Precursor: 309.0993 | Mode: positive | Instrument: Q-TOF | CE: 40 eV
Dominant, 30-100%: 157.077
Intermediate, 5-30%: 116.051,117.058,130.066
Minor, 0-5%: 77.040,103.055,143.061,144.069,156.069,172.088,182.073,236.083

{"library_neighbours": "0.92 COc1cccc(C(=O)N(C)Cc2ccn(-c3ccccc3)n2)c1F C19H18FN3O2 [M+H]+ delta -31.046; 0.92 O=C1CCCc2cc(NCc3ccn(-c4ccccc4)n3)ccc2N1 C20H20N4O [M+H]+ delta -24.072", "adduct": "[M+H]+", "candidate_formulas": "C13H19ClF2N2S (-1.7 ppm), C16H12N4O3 (+3.5 ppm), C16H12F4N2 (-5.3 ppm); 55 CHNOPSFCl formulas within 10 ppm", "formula": "C16H12N4O3", "fragments": "157.077 C10H9N2+; 144.069 C9H8N2+", "diagnostic_ions": "77.040 = phenyl", "smiles": "O=c1oc(-c2ccco2)nn1Cc1ccn(-c2ccccc2)n1"}
